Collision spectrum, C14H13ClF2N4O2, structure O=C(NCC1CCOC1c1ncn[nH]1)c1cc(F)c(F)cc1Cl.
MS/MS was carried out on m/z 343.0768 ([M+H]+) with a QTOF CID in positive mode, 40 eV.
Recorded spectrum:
(95.0603, 5),(96.0195, 4) [C3H2N3O+],(122.0720, 50),(124.0872, 11) [C6H10N3+],(134.0718, 11) [C7H8N3+],(140.0819, 7) [C6H10N3O+],(152.0820, 18) [C7H10N3O+],(174.9763, 100) [C7H2ClF2O+]
Collision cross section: 173.3
